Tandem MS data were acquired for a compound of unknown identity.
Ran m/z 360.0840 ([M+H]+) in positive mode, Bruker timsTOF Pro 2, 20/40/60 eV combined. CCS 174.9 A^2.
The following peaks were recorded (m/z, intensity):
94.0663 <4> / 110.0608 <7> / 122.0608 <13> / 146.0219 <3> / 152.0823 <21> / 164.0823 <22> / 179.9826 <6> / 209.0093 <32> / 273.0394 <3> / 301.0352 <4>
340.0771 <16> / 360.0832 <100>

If [M+H]+ is correct, the neutral compound is 360.0840 - 1.0073 = 359.0767 Da.
10 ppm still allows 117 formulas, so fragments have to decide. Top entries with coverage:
C9H10F5N7O3 +0.5 ppm, 100%
C13H14FN3O8 +0.6 ppm, 100%
C15H11F2N7S +0.7 ppm, 100%
C11H16F3N3O5S +1.2 ppm, 100%
C14H13ClF3N5O +1.8 ppm, 100%
Coverage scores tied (C14H13ClF3N5O, C9H10F5N7O3); formula set to C14H13ClF3N5O (+1.8 ppm, RDBE 9).
Given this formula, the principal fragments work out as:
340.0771 C14H13ClF2N5O+, loss of hydrogen fluoride (FH)
209.0093 C7H5ClF3N2+, loss of C7H9N3O
179.9826 C6H2ClF3N+, loss of C8H12N4O
164.0823 C8H10N3O+, loss of C6H4ClF3N2
152.0823 C7H10N3O+, loss of C7H4ClF3N2
The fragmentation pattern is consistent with Nc1nc(O)cc(C2CCN(c3ncc(C(F)(F)F)cc3Cl)C2)n1, formula C14H13ClF3N5O.
A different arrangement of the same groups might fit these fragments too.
